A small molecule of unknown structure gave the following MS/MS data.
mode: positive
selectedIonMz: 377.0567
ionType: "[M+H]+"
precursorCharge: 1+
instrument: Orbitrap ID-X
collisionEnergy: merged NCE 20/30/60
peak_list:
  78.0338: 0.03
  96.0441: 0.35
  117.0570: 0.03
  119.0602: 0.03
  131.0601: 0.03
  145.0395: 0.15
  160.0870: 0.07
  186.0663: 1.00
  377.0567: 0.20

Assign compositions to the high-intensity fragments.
186.0663 C10H8N3O+, 160.0870 C9H10N3+
For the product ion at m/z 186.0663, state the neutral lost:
C7H7Cl2NO
Neutral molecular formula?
C17H14Cl2N4O2
What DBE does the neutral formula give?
12
Candidate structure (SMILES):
COc1c(Cl)cc(NC(=O)c2cnn(-c3ccccn3)c2C)cc1Cl
Known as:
N-(3,5-dichloro-4-methoxyphenyl)-5-methyl-1-(pyridin-2-yl)-1H-pyrazole-4-carboxamide
